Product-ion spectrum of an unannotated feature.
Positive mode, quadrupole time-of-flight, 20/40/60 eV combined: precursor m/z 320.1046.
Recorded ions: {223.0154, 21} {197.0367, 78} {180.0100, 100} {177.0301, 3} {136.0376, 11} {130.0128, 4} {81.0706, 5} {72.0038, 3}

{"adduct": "[M+H]+", "formula": "C13H16F3N3OS", "groups": "urea, thiazole, trifluoromethyl", "smiles": "Cc1csc(C(NC(=O)NC2CC3CC3C2)C(F)(F)F)n1"}
